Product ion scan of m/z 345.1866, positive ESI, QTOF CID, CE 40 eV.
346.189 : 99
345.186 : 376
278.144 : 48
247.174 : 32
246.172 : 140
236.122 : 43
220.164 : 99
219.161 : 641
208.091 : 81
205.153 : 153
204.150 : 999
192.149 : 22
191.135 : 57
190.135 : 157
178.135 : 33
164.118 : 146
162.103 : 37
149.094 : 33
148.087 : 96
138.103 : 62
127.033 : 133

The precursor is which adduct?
[M+H]+
Top-ranked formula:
C17H24N6S
Assigned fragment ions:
219.161 C12H19N4+, 208.091 C10H14N3S+, 204.150 C12H18N3+, 190.135 C11H16N3+, 164.118 C9H14N3+, 148.087 C8H10N3+, 138.103 C7H12N3+, 127.033 C5H7N2S+
Which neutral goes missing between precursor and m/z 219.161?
C5H6N2S
What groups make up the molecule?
piperidine
SMILES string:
C1CCc2nnc(C3CCCN(c4nc(C5CC5)ns4)C3)n2CC1
